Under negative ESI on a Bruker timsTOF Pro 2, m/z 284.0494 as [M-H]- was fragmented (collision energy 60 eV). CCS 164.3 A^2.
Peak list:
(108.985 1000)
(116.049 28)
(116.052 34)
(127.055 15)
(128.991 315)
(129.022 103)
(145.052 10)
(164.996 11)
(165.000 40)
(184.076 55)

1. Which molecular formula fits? C13H13ClFNO3
2. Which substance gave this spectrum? 2-[1-(4-chloro-3-fluorophenyl)-N-(cyclopropylmethyl)formamido]acetic acid
3. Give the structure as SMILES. O=C(O)CN(CC1CC1)C(=O)c1ccc(Cl)c(F)c1
